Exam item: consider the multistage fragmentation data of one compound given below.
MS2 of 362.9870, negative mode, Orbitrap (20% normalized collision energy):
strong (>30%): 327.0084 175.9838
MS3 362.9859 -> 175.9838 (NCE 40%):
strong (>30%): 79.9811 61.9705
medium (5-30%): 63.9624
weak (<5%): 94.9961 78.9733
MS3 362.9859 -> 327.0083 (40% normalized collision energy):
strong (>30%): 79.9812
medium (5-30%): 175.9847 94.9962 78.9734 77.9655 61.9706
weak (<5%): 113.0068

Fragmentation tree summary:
C10H11ClF3N2O3S2- -(C5H5ClF3NO)-> C5H6NO2S2-
C10H11ClF3N2O3S2- -(ClH)-> C10H10F3N2O3S2-
{"adduct": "[M+Cl]-", "formula": "C10H11F3N2O3S2", "smiles": "NS(=O)(=O)c1ccc(CC(=O)NC2(C(F)(F)F)CC2)s1"}
